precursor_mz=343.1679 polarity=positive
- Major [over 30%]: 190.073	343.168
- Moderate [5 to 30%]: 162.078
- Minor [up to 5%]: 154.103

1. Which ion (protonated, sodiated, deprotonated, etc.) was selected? [M+H]+
2. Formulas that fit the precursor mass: C17H19FN6O (+0.5 ppm), C15H29F2O2PS (+3.6 ppm), C11H21F3N6O3 (-6.1 ppm), C21H23FO3 (-7.3 ppm); 54 CHNOPSFCl formulas within 10 ppm
3. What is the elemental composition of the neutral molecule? C17H19FN6O
4. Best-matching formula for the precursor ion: C17H20FN6O+
5. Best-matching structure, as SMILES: CN(CCc1ccc(F)cc1)C(=O)CN(C)c1ncnc2nc[nH]c12
6. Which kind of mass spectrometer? Bruker timsTOF Pro 2
7. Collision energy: 20 eV
8. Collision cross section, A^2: 167.2
